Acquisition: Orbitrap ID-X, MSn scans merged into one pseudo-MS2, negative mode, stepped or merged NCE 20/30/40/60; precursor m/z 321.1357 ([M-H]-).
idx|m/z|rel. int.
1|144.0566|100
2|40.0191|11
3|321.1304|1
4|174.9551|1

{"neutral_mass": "322.1430", "formula": "C18H18N4O2", "groups": "amide; methoxy; benzene ring; pyridine; imidazole", "smiles": "COc1ccc(C(=O)NCCn2ccnc2-c2cccnc2)cc1"}
